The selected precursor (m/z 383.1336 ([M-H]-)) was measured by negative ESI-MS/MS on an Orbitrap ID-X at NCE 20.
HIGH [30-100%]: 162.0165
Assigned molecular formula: C17H19F3N4O3
Sum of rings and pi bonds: 9
Canonical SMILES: CC1Cc2c(C(=O)NCCOc3ncccc3C(F)(F)F)n[nH]c2C(C)O1
